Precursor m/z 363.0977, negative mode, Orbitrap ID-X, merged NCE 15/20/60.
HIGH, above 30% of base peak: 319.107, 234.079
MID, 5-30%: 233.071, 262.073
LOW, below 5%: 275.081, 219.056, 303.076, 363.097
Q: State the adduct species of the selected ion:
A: [M-H]-
Q: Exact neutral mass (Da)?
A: 364.1059
Q: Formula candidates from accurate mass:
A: C12H21Cl2F3N4O (+1.4 ppm), C20H16N2O5 (-2.6 ppm), C19H19F2O3P (+2.7 ppm); 65 CHNOPSFCl formulas within 5 ppm
Q: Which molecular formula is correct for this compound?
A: C20H16N2O5
Q: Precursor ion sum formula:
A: C20H15N2O5-
Q: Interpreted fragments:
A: 319.107 C19H15N2O3-, 303.076 C18H11N2O3-, 275.081 C17H11N2O2-, 233.071 C15H9N2O-, 219.056 C14H7N2O-
Q: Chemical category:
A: Camptothecins
Q: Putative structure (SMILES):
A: CCC1(O)C(=O)OCc2c1cc1n(c2=O)Cc2cc3c(O)cccc3nc2-1
Q: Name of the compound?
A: 10-Hydroxycamptothecin
